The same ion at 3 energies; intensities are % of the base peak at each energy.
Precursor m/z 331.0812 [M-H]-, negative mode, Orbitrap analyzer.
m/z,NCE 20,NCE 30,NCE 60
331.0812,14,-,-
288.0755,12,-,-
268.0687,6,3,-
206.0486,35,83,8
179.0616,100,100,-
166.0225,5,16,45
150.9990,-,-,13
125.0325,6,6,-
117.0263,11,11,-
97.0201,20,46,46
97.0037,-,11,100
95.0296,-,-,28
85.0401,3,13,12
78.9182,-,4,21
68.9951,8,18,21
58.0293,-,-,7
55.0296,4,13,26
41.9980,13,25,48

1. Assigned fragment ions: 95.0296 C6H4F-, 68.9951 CF3-, 41.9980 CNO-
2. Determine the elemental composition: C13H12F4N4O2
3. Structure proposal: Cn1c(C(F)(F)F)nn(CC(=O)NCc2ccc(F)cc2)c1=O
